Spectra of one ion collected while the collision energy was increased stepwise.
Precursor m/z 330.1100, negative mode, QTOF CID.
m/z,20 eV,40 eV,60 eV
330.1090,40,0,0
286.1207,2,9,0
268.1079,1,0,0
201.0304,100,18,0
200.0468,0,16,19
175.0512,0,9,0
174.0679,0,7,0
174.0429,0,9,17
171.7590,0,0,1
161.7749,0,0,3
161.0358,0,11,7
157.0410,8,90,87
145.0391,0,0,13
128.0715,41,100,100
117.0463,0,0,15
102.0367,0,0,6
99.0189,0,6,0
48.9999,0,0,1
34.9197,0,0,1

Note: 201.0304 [C10H5N2O3-] is the top peak at low CE, replaced by 128.0715 [C6H10NO2-] once the energy is high.
ADDUCT: [M-H]-
FRAGMENTS: 201.0304 C10H5N2O3-; 200.0468 C10H6N3O2-; 161.0358 C8H5N2O2-; 157.0410 C9H5N2O-; 128.0715 C6H10NO2-; 117.0463 C7H5N2-
FORMULA: C16H17N3O5
SMILES: CC1(C(=O)O)CCN(C(=O)Cn2c(=O)[nH]c3ccccc3c2=O)C1
